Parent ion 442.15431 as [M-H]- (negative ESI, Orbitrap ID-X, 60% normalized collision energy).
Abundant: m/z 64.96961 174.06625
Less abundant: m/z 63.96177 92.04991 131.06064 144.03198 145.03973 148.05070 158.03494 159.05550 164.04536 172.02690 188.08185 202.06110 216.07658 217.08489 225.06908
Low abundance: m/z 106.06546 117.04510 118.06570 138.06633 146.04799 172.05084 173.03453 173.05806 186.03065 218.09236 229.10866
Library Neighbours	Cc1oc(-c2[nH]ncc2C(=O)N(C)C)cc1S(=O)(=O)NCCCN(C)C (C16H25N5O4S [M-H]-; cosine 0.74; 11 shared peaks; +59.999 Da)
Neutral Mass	443.1627
Candidate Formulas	C23H26ClN3O4 (+0.9 ppm), C17H30FNO9S (-2.1 ppm), C12H24F2N9O5P (+2.2 ppm), C21H25N5O4S (-2.6 ppm), C15H31Cl2N7O2S (-4.8 ppm); 96 CHNOPSFCl formulas within 5 ppm
Formula	C21H25N5O4S
Smiles	Cc1oc(-c2[nH]ncc2C(=O)N(C)C)cc1S(=O)(=O)N1CCN(c2ccccc2)CC1
Name	N,N-DIMETHYL-5-{5-METHYL-4-[(4-PHENYLPIPERAZIN-1-YL)SULFONYL]FURAN-2-YL}-1H-PYRAZOLE-4-CARBOXAMIDE
